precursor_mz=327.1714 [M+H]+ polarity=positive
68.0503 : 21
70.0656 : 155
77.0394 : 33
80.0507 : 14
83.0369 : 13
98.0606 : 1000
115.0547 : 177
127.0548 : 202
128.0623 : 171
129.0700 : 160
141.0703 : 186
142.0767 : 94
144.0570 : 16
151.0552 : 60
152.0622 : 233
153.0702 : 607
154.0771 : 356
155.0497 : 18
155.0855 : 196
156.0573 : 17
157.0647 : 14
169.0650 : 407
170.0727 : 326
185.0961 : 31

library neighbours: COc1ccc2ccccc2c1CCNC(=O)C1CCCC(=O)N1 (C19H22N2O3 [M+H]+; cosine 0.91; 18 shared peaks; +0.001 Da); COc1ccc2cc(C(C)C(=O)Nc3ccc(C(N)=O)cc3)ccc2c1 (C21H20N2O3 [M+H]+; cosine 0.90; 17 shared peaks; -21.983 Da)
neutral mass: 326.1630
formula: C19H22N2O3
precursor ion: C19H23N2O3+
fragments: 169.0650 C12H9O+, 153.0702 C12H9+, 98.0606 C5H8NO+
rdbe: 10
smiles: COc1ccc2ccccc2c1CCNC(=O)C1CCC(=O)N1C
instrument: Bruker timsTOF Pro 2
collision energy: 60 eV
ccs: 178.0
